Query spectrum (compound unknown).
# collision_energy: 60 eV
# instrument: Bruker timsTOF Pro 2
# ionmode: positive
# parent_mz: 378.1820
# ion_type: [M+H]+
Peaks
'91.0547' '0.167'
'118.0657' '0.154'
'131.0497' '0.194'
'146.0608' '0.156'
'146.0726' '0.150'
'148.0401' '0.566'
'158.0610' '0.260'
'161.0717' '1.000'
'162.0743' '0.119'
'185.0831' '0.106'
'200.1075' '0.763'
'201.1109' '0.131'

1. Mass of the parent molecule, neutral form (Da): 377.1739
2. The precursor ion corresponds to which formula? C22H24N3O3+
3. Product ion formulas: 200.1075 C13H14NO+, 161.0717 C9H9N2O+, 158.0610 C10H8NO+, 148.0401 C8H6NO2+, 146.0608 C9H8NO+, 131.0497 C9H7O+, 118.0657 C8H8N+, 91.0547 C7H7+
4. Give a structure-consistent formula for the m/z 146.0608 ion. C9H8NO+
5. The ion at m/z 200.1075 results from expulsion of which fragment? C9H10N2O2
6. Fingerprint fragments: 91.0547 = benzyl/tropylium
7. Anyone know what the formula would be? C22H23N3O3
8. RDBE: 13
9. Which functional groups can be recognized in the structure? amide, benzene ring, pyrimidine
10. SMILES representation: Cc1cccc2c(=O)n(CCC(=O)Nc3cccc4c3OC(C)(C)C4)cnc12
